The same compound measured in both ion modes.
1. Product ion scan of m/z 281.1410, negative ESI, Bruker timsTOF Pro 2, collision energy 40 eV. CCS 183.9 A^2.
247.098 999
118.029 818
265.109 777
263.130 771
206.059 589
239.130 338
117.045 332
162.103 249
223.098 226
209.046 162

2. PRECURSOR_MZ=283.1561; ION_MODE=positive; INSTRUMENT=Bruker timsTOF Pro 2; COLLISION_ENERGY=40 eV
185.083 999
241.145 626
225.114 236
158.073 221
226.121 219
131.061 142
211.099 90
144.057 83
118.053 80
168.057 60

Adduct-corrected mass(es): 282.1483 from 281.1410 as [M-H]-; 282.1488 from 283.1561 as [M+H]+.
Elemental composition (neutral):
C16H18N4O
Propose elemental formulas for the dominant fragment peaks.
from the [M-H]- precursor, 265.109 C15H13N4O-; 263.130 C16H15N4-; 247.098 C15H11N4-; 239.130 C14H15N4-; 117.045 C7H5N2-
Candidate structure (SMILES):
CC(=O)Nc1cc(C(C)(C)C)nn1-c1ccc(C#N)cc1
State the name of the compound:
N-[3-tert-butyl-1-(4-cyanophenyl)-1H-pyrazol-5-yl]acetamide
